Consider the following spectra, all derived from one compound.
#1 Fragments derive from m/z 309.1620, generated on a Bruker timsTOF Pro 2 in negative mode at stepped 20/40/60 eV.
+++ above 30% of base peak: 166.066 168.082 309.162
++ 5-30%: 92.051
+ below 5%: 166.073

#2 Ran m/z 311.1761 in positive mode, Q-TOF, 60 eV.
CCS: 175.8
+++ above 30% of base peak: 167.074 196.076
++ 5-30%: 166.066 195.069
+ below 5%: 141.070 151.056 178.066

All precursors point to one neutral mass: 310.1693 from 309.1620 as [M-H]-, 310.1688 from 311.1761 as [M+H]+.
1. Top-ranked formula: C19H22N2O2
2. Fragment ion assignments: from the [M+H]+ precursor, 196.076 C13H10NO+; 195.069 C13H9NO+; 178.066 C13H8N+; 167.074 C12H9N+; 166.066 C12H8N+
3. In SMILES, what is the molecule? O=C(NCCC1CCCO1)c1ccccc1Nc1ccccc1
